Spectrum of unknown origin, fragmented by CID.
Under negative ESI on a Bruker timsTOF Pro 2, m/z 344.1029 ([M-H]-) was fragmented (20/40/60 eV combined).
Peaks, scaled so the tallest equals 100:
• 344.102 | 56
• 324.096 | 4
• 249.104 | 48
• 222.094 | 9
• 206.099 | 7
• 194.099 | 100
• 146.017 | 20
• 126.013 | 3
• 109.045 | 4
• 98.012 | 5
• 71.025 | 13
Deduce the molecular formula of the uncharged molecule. C15H15F4N3O2
Proposed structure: C(F)(F)(F)c1noc(CNC(=O)CC(C)Cc2cccc(F)c2)n1
